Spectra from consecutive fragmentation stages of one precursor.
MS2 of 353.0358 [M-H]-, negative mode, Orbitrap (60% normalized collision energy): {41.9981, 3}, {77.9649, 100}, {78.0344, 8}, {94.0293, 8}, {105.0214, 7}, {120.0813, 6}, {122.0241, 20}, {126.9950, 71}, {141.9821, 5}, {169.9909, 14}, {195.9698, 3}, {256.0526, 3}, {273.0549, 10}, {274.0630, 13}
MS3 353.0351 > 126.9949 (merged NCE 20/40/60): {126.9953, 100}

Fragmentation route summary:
C15H14ClN2O4S- -(C9H10N2O3S)-> C6H4ClO-
formula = C15H15ClN2O4S
smiles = Cc1cccc(C)c1NC(=O)c1cc(S(N)(=O)=O)c(Cl)cc1O
name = Xipamide
